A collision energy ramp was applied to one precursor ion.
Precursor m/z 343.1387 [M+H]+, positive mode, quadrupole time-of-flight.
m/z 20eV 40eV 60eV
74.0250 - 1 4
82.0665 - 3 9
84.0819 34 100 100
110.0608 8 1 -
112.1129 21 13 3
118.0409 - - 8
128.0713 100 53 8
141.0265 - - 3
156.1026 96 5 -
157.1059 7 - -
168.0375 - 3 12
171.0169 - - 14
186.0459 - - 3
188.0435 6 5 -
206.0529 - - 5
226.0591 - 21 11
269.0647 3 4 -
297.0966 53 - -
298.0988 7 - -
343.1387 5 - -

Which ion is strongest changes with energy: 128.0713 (C6H10NO2+) at the low end, 84.0819 (C5H10N+) at the high end.
1. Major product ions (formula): 297.0966 C13H12F3N4O+, 226.0591 C10H7F3N3+, 171.0169 C7H2F3N2+, 156.1026 C8H14NO2+, 128.0713 C6H10NO2+, 112.1129 C7H14N+, 84.0819 C5H10N+
2. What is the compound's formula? C15H17F3N4O2
3. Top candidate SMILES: CCOC(=O)N1CCC(Nc2nc(C(F)(F)F)ccc2C#N)CC1
